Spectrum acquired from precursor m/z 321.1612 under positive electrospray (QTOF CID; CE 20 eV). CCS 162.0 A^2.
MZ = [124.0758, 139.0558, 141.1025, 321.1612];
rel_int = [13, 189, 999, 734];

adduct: [M+H]+
candidate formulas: C17H21FN2O3 (+0.9 ppm), C13H20N8S (+2.4 ppm), C12H22ClFN6O (+3.6 ppm); 34 CHNOPSFCl formulas within 10 ppm
formula: C17H21FN2O3
fragments: 141.1025 C7H13N2O+, 139.0558 C8H8FO+
smiles: COc1ccc(CCC(=O)N2CCCC3C(=O)NCC32)cc1F
